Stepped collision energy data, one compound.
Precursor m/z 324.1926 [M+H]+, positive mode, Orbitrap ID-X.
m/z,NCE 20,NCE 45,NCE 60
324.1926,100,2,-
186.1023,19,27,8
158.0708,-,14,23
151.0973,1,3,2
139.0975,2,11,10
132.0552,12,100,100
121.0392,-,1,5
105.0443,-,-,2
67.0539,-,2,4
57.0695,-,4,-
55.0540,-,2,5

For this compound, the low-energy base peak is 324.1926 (C17H22N7+) and the high-energy base peak is 132.0552 (C7H6N3+).
1. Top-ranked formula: C17H21N7
2. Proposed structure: CN(C)c1cc(NC2CCN(c3cc(C#N)ccn3)CC2)ncn1
